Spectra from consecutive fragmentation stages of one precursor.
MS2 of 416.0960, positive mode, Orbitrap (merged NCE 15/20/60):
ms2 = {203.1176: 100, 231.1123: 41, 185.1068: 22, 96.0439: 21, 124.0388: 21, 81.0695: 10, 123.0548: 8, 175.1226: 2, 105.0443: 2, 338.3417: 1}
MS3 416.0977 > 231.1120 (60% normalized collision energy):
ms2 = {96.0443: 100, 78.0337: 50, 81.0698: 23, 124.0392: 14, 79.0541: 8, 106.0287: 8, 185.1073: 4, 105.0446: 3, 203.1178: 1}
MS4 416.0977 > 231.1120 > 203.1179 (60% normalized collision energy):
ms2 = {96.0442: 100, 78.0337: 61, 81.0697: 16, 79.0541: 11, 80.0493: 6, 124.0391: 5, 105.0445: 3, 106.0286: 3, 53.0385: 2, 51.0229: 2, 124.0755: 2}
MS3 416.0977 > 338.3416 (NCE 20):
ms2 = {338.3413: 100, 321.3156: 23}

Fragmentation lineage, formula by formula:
C20H23BrN3O2+ -(C7H8BrN)-> C13H15N2O2+ -(CO)-> C12H15N2O+
1. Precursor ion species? [M+H]+
2. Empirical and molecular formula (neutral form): C20H22BrN3O2
3. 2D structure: Cc1ccc(NC(=O)C2(NC(=O)c3ccccn3)CCCCC2)cc1Br
